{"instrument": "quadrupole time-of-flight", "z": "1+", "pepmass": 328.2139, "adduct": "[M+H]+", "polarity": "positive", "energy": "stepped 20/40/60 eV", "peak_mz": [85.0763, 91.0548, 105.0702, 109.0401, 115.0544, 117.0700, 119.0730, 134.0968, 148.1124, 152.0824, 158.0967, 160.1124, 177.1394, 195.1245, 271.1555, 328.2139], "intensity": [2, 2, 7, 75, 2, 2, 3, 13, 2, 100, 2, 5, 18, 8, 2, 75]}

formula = C18H25N5O
name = 1-methyl-N-[2-(4-methyl-2-phenylpiperazin-1-yl)ethyl]-1H-pyrazole-5-carboxamide
smiles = CN1CCN(CCNC(=O)c2ccnn2C)C(c2ccccc2)C1
